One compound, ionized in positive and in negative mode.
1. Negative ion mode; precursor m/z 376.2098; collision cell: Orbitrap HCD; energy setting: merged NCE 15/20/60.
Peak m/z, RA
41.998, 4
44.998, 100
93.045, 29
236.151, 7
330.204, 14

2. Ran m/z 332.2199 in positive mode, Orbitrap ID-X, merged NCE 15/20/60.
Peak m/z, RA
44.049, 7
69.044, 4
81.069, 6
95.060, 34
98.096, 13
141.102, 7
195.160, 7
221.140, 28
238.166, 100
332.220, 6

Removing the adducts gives 331.2116 from 376.2098 as [M+HCOO]-; 331.2126 from 332.2199 as [M+H]+.
- Candidate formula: C16H25N7O
- Determine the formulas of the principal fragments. from the [M+HCOO]- precursor, 330.204 C16H24N7O-, 236.151 C11H18N5O-, 93.045 C5H5N2-, 41.998 CNO-
- In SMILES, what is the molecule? Cc1nc(C)n(CC2CCCN(C(=O)NC(C)c3cn[nH]c3)C2)n1
